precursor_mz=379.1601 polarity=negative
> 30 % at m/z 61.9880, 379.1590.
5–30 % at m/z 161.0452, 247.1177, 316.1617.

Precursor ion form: [M-H]-. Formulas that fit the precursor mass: C16H28O10 (-2.3 ppm), C10H24ClF3N8O2 (+2.9 ppm), C13H28F3N2O5P (-3.7 ppm), C14H21FN10S (+4.8 ppm); 48 CHNOPSFCl formulas within 5 ppm. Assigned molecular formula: C16H28O10. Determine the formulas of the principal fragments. 247.1177 C11H19O6-, 161.0452 C6H9O5-. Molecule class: Carbohydrates and carbohydrate conjugates. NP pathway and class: Terpenoids; Monoterpenoids; Acyclic monoterpenoids. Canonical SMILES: C=CC(C)(C)OC1OC(COC2OCC(O)(CO)C2O)C(O)C(O)C1O. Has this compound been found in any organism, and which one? Glehnia littoralis. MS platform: Orbitrap ID-X. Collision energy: NCE 20%.
